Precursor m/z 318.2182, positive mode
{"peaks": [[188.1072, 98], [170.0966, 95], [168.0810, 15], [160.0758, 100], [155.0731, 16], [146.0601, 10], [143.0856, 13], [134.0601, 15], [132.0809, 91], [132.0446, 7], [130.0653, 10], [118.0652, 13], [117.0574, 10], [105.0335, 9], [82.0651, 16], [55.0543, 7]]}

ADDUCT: [M+H]+
NEUTRAL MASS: 317.2103
CANDIDATE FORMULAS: C11H27N9S (-0.3 ppm), C18H27N3O2 (+1.9 ppm), C13H28ClN7 (+4.6 ppm); 7 CHNOPSFCl formulas within 5 ppm
FORMULA: C18H27N3O2
FRAGMENTS: 188.1072 C12H14NO+; 170.0966 C12H12N+; 160.0758 C10H10NO+
RDBE: 7
SMILES: CN1CCOC(CNC(=O)c2ccccc2N2CCCCC2)C1
INSTRUMENT: Orbitrap ID-X
COLLISION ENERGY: 60% (normalized)
